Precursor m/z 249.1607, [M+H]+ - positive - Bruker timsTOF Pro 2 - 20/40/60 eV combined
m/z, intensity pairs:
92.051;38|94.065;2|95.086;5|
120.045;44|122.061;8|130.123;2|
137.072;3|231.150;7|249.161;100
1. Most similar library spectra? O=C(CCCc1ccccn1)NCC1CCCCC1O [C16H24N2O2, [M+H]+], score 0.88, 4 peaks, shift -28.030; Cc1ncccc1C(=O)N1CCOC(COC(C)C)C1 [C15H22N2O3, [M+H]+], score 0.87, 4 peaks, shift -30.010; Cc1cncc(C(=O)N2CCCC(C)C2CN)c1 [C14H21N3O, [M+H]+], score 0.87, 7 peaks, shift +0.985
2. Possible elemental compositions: C11H21FN2O3 (-0.8 ppm), C12H25O3P (-2.9 ppm), C13H25ClO2 (-3.6 ppm), C14H20N2O2 (+3.8 ppm); 7 CHNOPSFCl formulas within 10 ppm
3. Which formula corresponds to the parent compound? C14H20N2O2
4. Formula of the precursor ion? C14H21N2O2+
5. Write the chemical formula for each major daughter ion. 231.150 C14H19N2O+, 122.061 C7H8NO+, 120.045 C7H6NO+, 95.086 C7H11+, 92.051 C6H6N+
6. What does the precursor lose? H2O (water) to 231.150
7. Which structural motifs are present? amide, pyridine
8. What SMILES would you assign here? C1CC(CNC(=O)c2cccnc2C)OC1(C)C
